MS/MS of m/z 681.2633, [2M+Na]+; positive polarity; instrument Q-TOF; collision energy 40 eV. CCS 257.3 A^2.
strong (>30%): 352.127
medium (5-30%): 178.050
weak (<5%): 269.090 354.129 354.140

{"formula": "C17H19N3O4", "groups": "amide, benzene ring, pyrrolidine", "smiles": "Cc1cc(C2CCCN2C(=O)c2ccc(OCC(N)=O)cc2)no1"}
